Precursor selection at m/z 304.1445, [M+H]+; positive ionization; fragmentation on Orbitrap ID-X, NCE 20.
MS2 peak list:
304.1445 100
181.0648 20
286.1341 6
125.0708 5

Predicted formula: C19H17N3O. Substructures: amide, benzene ring, pyrimidine. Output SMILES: Cc1cc(C)nc(NC(=O)c2ccc(-c3ccccc3)cc2)n1.
